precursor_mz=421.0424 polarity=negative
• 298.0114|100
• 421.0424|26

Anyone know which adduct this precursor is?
[M-H]-
Identify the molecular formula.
C19H16ClFN2O4S
Compound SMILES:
CN(c1ccc(F)cc1)S(=O)(=O)c1ccc(Cl)c(C(=O)NCc2ccco2)c1
So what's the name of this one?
2-chloro-5-[(4-fluorophenyl)(methyl)sulfamoyl]-N-[(furan-2-yl)methyl]benzamide
Which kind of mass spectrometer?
Bruker timsTOF Pro 2
CE:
stepped 20/40/60 eV
CCS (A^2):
191.0
